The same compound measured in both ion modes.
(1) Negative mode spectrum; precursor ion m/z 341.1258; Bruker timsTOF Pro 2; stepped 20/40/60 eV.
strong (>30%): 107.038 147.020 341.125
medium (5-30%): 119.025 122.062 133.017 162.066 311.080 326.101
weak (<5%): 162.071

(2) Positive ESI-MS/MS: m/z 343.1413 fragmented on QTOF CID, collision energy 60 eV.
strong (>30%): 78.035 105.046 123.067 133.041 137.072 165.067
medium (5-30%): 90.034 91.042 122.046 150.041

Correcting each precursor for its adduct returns 342.1331 from 341.1258 as [M-H]-, 342.1340 from 343.1413 as [M+H]+.
1. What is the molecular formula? C17H18N4O4
2. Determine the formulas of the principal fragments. from the [M-H]- precursor, 326.101 C16H14N4O4-; 311.080 C15H11N4O4-; 162.066 C8H8N3O-; 122.062 C7H8NO-; 119.025 C6H3N2O-
3. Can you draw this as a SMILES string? COc1cc(CNc2nc(-c3ccc(OC)c(OC)c3)no2)ccn1
4. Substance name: 3-(3,4-dimethoxyphenyl)-N-[(2-methoxypyridin-4-yl)methyl]-1,2,4-oxadiazol-5-amine
